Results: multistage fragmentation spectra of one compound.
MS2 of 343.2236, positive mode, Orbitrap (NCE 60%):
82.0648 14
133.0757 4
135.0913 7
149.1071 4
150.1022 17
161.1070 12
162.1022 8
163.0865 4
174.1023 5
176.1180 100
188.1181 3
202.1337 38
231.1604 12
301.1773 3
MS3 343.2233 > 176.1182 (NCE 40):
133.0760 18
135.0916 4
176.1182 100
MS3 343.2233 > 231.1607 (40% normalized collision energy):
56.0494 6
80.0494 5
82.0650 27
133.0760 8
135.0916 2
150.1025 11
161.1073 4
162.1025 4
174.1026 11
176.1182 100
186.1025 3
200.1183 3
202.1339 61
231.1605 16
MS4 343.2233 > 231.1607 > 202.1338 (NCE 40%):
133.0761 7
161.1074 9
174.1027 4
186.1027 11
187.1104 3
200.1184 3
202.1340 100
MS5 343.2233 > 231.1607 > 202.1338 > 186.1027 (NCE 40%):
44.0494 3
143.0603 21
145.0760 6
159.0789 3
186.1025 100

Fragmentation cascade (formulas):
C18H27N6O+ -(C8H13N3O)-> C10H14N3+
C18H27N6O+ -(C5H8N2O)-> C13H19N4+ -(CH3N)-> C12H16N3+ -(CH4)-> C11H12N3+
{"adduct": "[M+H]+", "formula": "C18H26N6O", "smiles": "Cc1nc2c(c(N3CCN(Cc4nc(C(C)C)no4)CC3)n1)CCC2", "name": "1-{2-methyl-5H,6H,7H-cyclopenta[d]pyrimidin-4-yl}-4-{[3-(propan-2-yl)-1,2,4-oxadiazol-5-yl]methyl}piperazine"}
